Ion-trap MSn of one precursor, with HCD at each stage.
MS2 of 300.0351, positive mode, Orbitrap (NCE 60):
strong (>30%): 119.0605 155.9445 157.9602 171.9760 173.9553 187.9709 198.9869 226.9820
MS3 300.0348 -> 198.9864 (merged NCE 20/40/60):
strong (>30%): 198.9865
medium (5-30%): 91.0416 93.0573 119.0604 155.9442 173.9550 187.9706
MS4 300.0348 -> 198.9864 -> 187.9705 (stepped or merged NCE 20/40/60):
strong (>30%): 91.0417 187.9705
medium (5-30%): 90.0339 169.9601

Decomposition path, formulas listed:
C11H15BrN3O2+ -(C4H7NO2)-> C7H8BrN2+
{"adduct": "[M+H]+", "formula": "C11H14BrN3O2", "smiles": "CN(C)c1ncc(Br)cc1C(=O)N1CC(O)C1"}
